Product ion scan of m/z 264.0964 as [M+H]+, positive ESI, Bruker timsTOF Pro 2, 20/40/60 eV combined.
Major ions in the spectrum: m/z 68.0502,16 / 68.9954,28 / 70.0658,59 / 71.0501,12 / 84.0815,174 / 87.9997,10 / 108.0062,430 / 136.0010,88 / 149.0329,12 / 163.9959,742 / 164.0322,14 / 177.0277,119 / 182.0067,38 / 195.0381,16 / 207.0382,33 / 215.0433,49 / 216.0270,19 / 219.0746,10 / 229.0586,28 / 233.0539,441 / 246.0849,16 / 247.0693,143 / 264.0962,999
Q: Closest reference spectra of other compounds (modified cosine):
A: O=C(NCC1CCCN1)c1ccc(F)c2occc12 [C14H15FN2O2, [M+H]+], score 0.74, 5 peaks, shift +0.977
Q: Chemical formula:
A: C10H12F3N3O2
Q: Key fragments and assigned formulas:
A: 233.0539 C9H8F3N2O2+; 163.9959 C5HF3NO2+; 108.0062 C3HF3N+
Q: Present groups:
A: amide; primary amine; trifluoromethyl
Q: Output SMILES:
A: CN(C(=O)c1coc(C(F)(F)F)n1)C1CC(N)C1
